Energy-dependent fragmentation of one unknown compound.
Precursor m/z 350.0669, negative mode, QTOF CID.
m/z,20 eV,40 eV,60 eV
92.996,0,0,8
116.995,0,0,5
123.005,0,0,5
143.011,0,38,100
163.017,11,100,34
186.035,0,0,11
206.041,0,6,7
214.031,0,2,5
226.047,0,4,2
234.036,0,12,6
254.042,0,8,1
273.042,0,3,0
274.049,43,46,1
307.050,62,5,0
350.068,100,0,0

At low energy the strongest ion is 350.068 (C15H8F4N5O-), but at high energy 143.011 (C7H2F3-) outgrows it.
1. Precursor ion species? [M-H]-
2. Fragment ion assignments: 163.017 C7H3F4-; 143.011 C7H2F3-
3. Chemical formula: C15H9F4N5O
4. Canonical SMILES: O=C(Nc1ccccc1-c1nn[nH]n1)c1cccc(C(F)(F)F)c1F
